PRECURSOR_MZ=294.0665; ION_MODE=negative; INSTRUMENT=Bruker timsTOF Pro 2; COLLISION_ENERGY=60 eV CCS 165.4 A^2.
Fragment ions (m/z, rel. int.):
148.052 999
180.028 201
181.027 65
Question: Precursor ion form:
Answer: [M-H]-
Question: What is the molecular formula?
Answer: C11H13N5O3S
Question: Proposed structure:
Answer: CNC(=O)NC(=O)CSc1nnc(-c2ccco2)n1C
